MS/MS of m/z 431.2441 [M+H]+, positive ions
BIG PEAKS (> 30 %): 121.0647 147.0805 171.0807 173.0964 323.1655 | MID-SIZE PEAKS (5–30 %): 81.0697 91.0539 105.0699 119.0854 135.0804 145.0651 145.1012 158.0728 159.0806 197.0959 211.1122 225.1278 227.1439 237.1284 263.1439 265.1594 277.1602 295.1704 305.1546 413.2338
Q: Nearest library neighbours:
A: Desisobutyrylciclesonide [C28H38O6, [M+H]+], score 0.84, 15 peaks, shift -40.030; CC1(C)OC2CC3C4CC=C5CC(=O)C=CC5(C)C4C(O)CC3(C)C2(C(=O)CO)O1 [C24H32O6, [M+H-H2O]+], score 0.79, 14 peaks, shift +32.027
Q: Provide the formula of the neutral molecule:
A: C25H34O6
Q: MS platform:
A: Orbitrap ID-X
Q: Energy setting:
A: stepped or merged NCE 15/20/60
